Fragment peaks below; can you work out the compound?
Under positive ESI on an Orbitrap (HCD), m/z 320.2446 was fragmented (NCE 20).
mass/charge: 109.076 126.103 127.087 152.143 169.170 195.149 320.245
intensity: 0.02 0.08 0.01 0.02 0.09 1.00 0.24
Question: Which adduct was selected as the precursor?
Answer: [M+H]+
Question: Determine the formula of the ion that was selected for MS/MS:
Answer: C17H30N5O+
Question: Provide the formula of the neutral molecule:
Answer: C17H29N5O
Question: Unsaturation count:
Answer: 6
Question: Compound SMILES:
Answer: CCc1cc(CNC(=O)NC2CCN(C3CCCC3)CC2)[nH]n1
